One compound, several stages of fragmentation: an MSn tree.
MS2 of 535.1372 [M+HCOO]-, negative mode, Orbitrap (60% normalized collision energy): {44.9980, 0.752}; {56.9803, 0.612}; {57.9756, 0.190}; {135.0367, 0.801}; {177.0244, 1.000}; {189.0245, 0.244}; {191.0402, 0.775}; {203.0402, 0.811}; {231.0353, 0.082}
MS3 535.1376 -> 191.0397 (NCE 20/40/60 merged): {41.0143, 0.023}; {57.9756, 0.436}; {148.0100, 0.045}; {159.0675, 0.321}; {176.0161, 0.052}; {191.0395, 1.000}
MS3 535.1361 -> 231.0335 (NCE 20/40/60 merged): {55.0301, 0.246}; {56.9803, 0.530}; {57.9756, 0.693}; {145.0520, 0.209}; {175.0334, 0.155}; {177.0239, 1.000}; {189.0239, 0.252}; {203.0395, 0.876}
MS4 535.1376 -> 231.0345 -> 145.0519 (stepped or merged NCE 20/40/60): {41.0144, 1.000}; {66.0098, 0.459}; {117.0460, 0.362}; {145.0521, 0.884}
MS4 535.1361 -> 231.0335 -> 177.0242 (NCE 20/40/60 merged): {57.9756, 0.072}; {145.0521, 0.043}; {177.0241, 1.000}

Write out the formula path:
C26H21F2N6O3S- -(C18H14F2N2O3)-> C8H7N4S-
C26H21F2N6O3S- -(C16H14F2N2O2)-> C10H7N4OS- -(C3H2OS)-> C7H5N4-
Candidate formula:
C25H20F2N6OS
Please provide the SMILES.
Cn1c(SCC(=O)N2N=C(c3ccc(F)cc3)CC2c2ccc(F)cc2)nnc1-c1ccncc1
